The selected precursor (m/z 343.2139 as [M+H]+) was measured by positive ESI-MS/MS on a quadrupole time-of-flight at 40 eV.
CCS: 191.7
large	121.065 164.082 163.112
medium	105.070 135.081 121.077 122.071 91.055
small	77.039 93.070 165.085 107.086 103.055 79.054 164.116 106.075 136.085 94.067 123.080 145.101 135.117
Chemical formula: C19H26N4O2
Resolved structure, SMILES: CCCOc1cc(C)ccc1CNC(=O)NC1CCc2[nH]ncc2C1
